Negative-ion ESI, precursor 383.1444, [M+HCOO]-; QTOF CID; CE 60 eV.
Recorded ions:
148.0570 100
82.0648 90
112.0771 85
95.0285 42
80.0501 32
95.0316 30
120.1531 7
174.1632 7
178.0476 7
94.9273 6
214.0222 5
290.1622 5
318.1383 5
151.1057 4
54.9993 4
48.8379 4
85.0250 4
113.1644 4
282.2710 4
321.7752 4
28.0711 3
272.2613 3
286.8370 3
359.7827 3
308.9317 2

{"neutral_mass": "338.1464", "precursor_ion": "C18H24FN2O4S-", "fragments": "148.0570 C9H7FN-; 112.0771 C6H10NO-; 82.0648 C5H8N-", "formula": "C17H23FN2O2S", "rdbe": "7", "groups": "urea, thioether, benzene ring, aryl fluoride", "smiles": "CSC1(CNC(=O)NC2CCc3ccc(F)cc32)CCOCC1", "name": "3-(6-fluoro-2,3-dihydro-1H-inden-1-yl)-1-{[4-(methylsulfanyl)oxan-4-yl]methyl}urea"}
